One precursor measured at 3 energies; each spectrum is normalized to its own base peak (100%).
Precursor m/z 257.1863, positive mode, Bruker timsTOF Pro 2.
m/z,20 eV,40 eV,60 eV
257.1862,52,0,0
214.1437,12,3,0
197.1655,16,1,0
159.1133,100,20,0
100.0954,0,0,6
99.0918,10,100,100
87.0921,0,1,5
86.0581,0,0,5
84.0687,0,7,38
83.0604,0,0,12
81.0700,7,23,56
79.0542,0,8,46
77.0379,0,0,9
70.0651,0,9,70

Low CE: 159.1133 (C7H15N2O2+) most intense. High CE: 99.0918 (C5H11N2+) most intense.
Q: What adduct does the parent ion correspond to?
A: [M+H]+
Q: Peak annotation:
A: 214.1437 C11H20NO3+, 197.1655 C11H21N2O+, 159.1133 C7H15N2O2+, 99.0918 C5H11N2+, 84.0687 C4H8N2+, 83.0604 C4H7N2+, 81.0700 C6H9+, 79.0542 C6H7+
Q: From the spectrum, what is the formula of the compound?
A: C13H24N2O3
Q: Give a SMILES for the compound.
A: C(CC(=O)N1CCN(CCC(=O)O)CC1)C(C)C
